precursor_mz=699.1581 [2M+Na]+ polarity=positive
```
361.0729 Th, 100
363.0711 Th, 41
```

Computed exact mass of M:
338.0833
Which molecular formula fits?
C16H16ClFN2O3
Which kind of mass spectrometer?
Bruker timsTOF Pro 2
CE:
20 eV
Collision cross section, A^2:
242.2
